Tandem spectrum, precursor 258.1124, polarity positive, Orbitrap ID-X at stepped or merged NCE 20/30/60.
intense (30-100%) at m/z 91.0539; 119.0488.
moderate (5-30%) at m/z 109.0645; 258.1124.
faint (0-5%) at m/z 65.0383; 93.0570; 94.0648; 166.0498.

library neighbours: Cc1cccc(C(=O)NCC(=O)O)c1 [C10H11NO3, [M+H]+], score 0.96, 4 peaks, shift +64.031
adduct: [M+H]+
neutral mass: 257.1052
formula: C15H15NO3
fragments: 119.0488 C8H7O+; 91.0539 C7H7+; 65.0383 C5H5+
class: Carbonyl compounds
name: tolmetin
smiles: Cc1ccc(C(=O)c2ccc(CC(=O)O)n2C)cc1
